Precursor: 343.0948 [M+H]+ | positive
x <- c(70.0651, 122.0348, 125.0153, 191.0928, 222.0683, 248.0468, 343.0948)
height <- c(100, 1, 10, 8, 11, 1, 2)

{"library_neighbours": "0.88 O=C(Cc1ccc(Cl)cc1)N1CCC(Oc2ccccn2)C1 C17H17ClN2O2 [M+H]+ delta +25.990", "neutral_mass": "342.0884", "candidate_formulas": "C12H20F2N2O3S2 (-2.4 ppm), C17H15ClN4O2 (-2.4 ppm), C10H20ClF4N2O2P (-3.5 ppm), C12H17F3N2O4S (+4.1 ppm); 53 CHNOPSFCl formulas within 5 ppm", "formula": "C17H15ClN4O2", "precursor_ion": "C17H16ClN4O2+", "fragments": "222.0683 C12H13ClNO+, 125.0153 C7H6Cl+, 70.0651 C4H8N+", "diagnostic_ions": "125.0153 = chlorobenzyl, 70.0651 = pyrrolinium (proline/pyrrolidine immonium)", "smiles": "N#Cc1nccnc1OC1CCN(C(=O)Cc2ccc(Cl)cc2)C1", "instrument": "Orbitrap ID-X", "collision_energy": "30% (normalized)"}
